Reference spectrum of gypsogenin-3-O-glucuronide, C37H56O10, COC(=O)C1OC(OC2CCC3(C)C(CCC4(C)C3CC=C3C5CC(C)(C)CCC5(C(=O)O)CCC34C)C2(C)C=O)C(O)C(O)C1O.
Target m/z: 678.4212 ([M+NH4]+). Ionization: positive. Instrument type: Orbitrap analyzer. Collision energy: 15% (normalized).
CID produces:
strong (>30%): 453.3367 [C30H45O3+] 191.0544 [C7H11O6+] 173.0441 [C7H9O5+] 155.0333 [C7H7O4+]
medium (5-30%): 471.3471 [C30H47O4+] 425.3416 [C29H45O2+]
